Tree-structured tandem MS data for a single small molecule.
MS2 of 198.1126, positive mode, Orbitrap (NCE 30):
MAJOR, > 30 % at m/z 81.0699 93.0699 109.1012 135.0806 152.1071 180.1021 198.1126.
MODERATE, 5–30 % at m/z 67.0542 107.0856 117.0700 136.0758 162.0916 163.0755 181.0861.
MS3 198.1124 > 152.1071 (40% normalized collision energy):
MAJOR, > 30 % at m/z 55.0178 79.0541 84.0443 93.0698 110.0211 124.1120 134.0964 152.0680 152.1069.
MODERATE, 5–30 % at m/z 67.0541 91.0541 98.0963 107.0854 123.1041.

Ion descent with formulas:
C10H16NO3+ -(CH2O2)-> C9H14NO+
Which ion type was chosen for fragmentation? [M+H]+
What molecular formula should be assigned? C10H15NO3
Structure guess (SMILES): C12CCCCC1NC(=O)CC2C(=O)O
